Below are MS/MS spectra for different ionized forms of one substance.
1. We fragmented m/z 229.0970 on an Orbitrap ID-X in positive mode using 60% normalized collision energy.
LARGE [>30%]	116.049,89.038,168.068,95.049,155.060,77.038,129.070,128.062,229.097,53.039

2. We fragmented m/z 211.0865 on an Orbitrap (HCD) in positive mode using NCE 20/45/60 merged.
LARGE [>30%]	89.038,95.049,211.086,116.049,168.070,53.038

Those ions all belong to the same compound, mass 228.0897 from 229.0970 as [M+H]+, 228.0898 from 211.0865 as [M+H-H2O]+.
MolecularFormula: C13H12N2O2. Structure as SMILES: O=C(O)c1cc(C2CC2)nn1-c1ccccc1.
